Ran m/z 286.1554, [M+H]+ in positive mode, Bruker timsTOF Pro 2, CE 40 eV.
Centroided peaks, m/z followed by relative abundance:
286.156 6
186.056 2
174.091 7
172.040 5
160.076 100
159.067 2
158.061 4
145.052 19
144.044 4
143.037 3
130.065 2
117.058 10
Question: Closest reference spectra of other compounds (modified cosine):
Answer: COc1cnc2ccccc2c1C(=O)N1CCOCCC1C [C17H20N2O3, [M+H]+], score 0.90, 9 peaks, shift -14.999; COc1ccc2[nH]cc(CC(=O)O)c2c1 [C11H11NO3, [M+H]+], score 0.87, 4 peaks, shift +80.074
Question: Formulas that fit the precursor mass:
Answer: C9H19N9S (-1.0 ppm), C16H19N3O2 (+1.4 ppm), C8H23N5O4S (+3.7 ppm), C15H24ClNO2 (-5.0 ppm), C14H18F3N3 (+10.0 ppm); 22 CHNOPSFCl formulas within 10 ppm
Question: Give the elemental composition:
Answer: C16H19N3O2
Question: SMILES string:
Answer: C1CC(N)CCN1C(=O)c1c(OC)cnc2ccccc12
